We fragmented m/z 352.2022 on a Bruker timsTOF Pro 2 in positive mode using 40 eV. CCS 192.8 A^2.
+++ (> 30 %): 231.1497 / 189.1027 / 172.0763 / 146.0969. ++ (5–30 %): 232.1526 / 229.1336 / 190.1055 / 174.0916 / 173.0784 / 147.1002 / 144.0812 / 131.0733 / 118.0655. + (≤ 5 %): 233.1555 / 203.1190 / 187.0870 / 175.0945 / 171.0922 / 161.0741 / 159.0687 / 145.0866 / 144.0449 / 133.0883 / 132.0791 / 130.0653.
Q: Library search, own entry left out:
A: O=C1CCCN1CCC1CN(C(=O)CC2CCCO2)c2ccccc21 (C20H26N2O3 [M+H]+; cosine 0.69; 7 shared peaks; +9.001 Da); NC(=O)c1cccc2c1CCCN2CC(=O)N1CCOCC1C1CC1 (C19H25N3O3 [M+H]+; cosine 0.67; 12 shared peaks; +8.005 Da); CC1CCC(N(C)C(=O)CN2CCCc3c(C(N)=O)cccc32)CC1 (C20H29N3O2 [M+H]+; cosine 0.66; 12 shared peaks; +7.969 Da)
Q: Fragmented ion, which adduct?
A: [M+H]+
Q: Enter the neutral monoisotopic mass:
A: 351.1947
Q: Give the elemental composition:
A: C21H25N3O2
Q: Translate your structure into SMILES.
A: CC(C)NC(=O)c1cccc2c1CCCN2CC(=O)Nc1ccccc1
